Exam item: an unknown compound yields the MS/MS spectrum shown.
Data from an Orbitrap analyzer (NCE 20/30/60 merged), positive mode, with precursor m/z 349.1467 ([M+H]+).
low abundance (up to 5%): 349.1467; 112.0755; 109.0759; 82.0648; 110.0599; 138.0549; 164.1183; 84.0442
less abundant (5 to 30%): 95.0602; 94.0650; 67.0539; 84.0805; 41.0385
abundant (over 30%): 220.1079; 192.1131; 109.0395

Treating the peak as [M+H]+ leaves a neutral of 349.1467 - 1.0073 = 348.1394 Da.
formula_candidates=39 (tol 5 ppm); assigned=C17H18F2N4O2; error=-1.0 ppm; rdbe=10
Explaining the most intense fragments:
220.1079 C11H14N3O2+, loss of C6H5F2N
192.1131 C10H14N3O+, loss of C7H5F2NO
112.0755 C6H10NO+, loss of C11H9F2N3O
109.0395 C5H5N2O+, loss of C12H14F2N2O
95.0602 C5H7N2+, loss of C12H12F2N2O2
94.0650 C6H8N+, loss of C11H11F2N3O2
84.0805 C5H10N+, loss of C12H9F2N3O2; tetrahydropyridinium (piperidine type)
67.0539 C5H7+, loss of C12H12F2N4O2
41.0385 C3H5+, loss of C14H14F2N4O2
Which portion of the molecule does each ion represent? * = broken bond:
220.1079 *C(=O)N1CCCC(c2nc(C3CC3)no2)C1
192.1131 *N1CCCC(c2nc(C3CC3)no2)C1
112.0755 *C(=O)N1CCCC(*)C1
109.0395 *c1nc(C2CC2)no1
Which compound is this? 3-(3-cyclopropyl-1,2,4-oxadiazol-5-yl)-N-(2,5-difluorophenyl)piperidine-1-carboxamide, C17H18F2N4O2, SMILES O=C(Nc1cc(F)ccc1F)N1CCCC(c2nc(C3CC3)no2)C1.
